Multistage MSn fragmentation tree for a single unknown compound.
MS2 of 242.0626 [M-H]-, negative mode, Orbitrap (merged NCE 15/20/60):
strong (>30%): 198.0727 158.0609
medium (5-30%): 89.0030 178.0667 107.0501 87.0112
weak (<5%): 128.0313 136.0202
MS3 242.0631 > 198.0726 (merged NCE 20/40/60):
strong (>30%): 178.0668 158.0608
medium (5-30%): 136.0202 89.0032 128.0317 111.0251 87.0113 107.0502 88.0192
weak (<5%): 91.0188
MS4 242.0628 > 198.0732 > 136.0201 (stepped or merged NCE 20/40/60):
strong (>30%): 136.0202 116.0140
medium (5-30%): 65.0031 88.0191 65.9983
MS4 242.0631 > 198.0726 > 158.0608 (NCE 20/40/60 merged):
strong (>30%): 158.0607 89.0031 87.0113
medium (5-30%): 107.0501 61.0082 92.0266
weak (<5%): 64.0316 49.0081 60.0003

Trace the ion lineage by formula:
C11H10F2NO3- -(CO2)-> C10H10F2NO- -(C3H7F)-> C7H3FNO-
C11H10F2NO3- -(CO2)-> C10H10F2NO- -(F2H2)-> C10H8NO-
Question: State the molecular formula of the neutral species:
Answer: C11H11F2NO3
Question: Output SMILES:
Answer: CC(C)C(=O)Nc1cc(C(=O)O)c(F)cc1F
Question: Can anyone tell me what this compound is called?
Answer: 2,4-difluoro-5-(2-methylpropanamido)benzoic acid
